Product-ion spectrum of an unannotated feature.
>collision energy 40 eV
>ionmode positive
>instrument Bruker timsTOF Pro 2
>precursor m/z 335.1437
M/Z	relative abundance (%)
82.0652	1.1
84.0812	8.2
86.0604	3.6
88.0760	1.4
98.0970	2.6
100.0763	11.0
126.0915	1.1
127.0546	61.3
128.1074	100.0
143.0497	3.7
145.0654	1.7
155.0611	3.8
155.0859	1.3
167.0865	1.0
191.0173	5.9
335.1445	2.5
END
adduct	[M+H]+
neutral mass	334.1351
diagnostic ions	100.0763 = methylene-morpholinium
formula	C17H22N2O3S
groups	tertiary amine; sulfonamide; benzene ring; morpholine
smiles	CC(CN1CCOCC1)NS(=O)(=O)c1cccc2ccccc12
